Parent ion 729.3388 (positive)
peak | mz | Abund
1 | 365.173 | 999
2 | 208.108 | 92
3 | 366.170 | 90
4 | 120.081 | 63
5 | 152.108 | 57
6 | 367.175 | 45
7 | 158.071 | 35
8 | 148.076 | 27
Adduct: [2M+H]+
Formula: C19H20N6O2
Fragments: 365.173 C19H21N6O2+, 158.071 C9H8N3+
Smiles: c12c(nnn1CCOC)CCC(c1nc(-c3cccc4[nH]ccc34)no1)C2
Instrument: Bruker timsTOF Pro 2
Collision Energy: stepped 20/40/60 eV
Ccs: 260.1
